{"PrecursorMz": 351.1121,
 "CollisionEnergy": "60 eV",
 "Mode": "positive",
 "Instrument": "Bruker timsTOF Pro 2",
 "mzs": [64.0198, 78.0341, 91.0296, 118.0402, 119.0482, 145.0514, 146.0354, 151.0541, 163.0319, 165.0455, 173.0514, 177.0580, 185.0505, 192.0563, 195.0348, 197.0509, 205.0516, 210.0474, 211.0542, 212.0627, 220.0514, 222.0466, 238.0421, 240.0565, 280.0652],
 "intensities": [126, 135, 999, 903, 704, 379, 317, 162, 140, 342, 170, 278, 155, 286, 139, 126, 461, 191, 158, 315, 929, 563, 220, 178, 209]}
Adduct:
[M+H]+
Which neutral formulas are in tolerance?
C16H11FN8O (+2.4 ppm), C16H14N8S (-4.0 ppm), C17H19ClN2O4 (+4.3 ppm), C15H19ClN6S (-9.2 ppm); 104 CHNOPSFCl formulas within 10 ppm
So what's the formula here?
C16H11FN8O
Candidate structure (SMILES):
[nH]1cnc(-c2cc(NC(=O)c3ccnc(-n4cncn4)c3)ccc2F)n1
